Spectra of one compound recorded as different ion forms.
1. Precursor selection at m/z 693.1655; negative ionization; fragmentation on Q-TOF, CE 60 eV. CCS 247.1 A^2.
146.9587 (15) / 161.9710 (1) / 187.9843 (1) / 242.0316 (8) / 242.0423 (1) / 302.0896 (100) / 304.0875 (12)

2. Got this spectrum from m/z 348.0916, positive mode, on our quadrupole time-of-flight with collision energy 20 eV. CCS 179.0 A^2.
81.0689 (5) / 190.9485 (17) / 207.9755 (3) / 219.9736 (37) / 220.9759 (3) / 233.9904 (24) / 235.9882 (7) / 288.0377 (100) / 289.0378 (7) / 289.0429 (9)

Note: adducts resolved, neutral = 347.0864 from 693.1655 as [2M-H]-; 347.0843 from 348.0916 as [M+H]+.
State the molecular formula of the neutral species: C14H21NO5S2. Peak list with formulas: from the [2M-H]- precursor, 302.0896 C13H20NO3S2-, 242.0316 C10H12NO2S2-, 146.9587 C4H3O2S2-. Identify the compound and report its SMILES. CC(C)OC1CCN(S(=O)(=O)c2csc(C(=O)O)c2)C(C)C1. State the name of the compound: 4-{[2-methyl-4-(propan-2-yloxy)piperidin-1-yl]sulfonyl}thiophene-2-carboxylic acid.
